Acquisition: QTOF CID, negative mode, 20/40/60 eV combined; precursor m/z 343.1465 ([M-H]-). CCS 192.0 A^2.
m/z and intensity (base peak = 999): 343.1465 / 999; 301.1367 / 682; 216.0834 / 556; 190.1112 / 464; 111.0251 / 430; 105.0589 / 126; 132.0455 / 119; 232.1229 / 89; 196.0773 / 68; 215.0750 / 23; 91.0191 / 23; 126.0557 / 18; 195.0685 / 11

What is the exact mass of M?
344.1536
m/z 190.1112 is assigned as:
C11H14N2O-
What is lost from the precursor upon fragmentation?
C2H2O (ketene) to 301.1367
Which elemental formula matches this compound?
C19H21FN2O3
Calculate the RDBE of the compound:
10
Predicted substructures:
amide, benzene ring, aryl fluoride
Which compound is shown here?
2-acetamido-N-{3-[(3-fluorophenoxy)methyl]phenyl}-2-methylpropanamide
Which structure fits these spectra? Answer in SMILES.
CC(=O)NC(C)(C)C(=O)Nc1cccc(COc2cccc(F)c2)c1
